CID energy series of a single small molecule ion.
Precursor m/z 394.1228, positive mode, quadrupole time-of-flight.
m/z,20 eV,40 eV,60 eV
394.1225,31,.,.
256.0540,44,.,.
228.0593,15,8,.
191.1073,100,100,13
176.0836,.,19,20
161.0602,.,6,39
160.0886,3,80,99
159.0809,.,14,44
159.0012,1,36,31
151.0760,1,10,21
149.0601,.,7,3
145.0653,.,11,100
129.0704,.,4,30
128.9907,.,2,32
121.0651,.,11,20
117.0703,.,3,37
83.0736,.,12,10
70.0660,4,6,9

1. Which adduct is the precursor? [M+H]+
2. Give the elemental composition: C20H21ClFNO4
3. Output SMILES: COc1ccc(C2CCCN2C(=O)COc2ccc(F)cc2Cl)cc1OC
4. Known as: 2-(2-chloro-4-fluorophenoxy)-1-[2-(3,4-dimethoxyphenyl)pyrrolidin-1-yl]ethan-1-one
